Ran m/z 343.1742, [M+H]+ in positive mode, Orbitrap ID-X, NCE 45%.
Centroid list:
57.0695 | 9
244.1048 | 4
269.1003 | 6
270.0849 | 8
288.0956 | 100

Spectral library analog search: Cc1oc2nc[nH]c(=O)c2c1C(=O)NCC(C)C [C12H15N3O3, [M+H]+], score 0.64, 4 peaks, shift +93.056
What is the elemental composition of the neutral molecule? C16H21F3N4O
Key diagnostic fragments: 57.0695 = butyl cation
Which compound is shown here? 5-tert-butyl-N-(2-methylpropyl)-7-(trifluoromethyl)pyrazolo[1,5-a]pyrimidine-2-carboxamide
Structure, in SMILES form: c1(C(=O)NCC(C)C)cc2nc(C(C)(C)C)cc(C(F)(F)F)n2n1
